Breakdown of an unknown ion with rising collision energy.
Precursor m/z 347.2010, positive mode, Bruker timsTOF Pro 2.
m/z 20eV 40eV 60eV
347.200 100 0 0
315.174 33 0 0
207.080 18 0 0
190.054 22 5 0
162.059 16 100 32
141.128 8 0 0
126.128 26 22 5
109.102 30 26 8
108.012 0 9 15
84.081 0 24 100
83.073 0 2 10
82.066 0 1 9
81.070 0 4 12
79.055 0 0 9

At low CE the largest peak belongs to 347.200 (C16H31N2O4S+); by high CE, 84.081 (C5H10N+) is largest.
Q: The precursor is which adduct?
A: [M+H]+
Q: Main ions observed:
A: 315.174 C15H27N2O3S+; 190.054 C7H12NO3S+; 162.059 C6H12NO2S+; 126.128 C8H16N+; 109.102 C8H13+; 108.012 C2H6NO2S+; 84.081 C5H10N+; 81.070 C6H9+
Q: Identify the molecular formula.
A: C16H30N2O4S
Q: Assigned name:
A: N-(2,2-diethyl-3-methoxycyclobutyl)-1-methanesulfonylpiperidine-3-carboxamide
Q: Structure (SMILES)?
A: C1CCN(S(C)(=O)=O)CC1C(=O)NC1CC(OC)C1(CC)CC
